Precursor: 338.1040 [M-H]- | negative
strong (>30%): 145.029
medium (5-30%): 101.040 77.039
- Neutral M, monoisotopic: 339.1107
- Give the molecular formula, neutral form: C19H17NO5
- Main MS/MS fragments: 145.029 C9H5O2-, 101.040 C8H5-, 77.039 C6H5-
- Can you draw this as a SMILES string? COc1ccc(CNC(=O)c2cc(=O)c3ccccc3o2)cc1OC
- Instrument: Bruker timsTOF Pro 2
- Collision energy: 40 eV
- CCS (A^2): 187.3
